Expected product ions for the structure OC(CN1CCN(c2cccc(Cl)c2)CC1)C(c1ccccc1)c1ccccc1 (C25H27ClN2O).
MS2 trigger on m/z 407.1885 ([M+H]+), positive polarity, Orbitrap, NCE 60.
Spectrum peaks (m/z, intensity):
strong, 30-100%: 167.0854 70.0648 166.0417. medium, 5-30%: 138.0104 194.0605 165.0698 152.0618 154.0416.
